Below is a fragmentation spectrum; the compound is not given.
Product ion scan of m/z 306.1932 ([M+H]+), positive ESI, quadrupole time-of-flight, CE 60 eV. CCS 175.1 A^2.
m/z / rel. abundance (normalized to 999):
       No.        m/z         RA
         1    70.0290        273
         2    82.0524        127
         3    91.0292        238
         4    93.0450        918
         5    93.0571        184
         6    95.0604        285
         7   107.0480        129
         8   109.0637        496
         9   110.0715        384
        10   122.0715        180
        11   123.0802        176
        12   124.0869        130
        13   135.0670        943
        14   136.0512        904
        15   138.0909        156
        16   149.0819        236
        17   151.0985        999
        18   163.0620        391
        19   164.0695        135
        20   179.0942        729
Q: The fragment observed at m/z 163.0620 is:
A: C7H7N4O+
Q: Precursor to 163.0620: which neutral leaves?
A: C8H17NO
Q: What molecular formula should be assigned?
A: C15H23N5O2
Q: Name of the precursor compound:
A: 3-cyclopropyl-N-[3-(dimethylamino)-6-methylpyridazin-4-yl]morpholine-4-carboxamide
Q: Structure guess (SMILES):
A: Cc1cc(NC(=O)N2CCOCC2C2CC2)c(N(C)C)nn1
